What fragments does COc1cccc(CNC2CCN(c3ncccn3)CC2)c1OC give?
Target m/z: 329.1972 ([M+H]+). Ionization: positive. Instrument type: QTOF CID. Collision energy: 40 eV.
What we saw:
# +++ > 30 %
136.052
# ++ 5–30 %
91.055 [C7H7+] 135.045 [C8H7O2+] 151.076 [C9H11O2+]
# + ≤ 5 %
108.056 [C5H6N3+] 121.065 [C8H9O+] 123.081 [C8H11O+] 134.072 [C7H8N3+] 162.103 [C9H12N3+]
CCS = 181.8
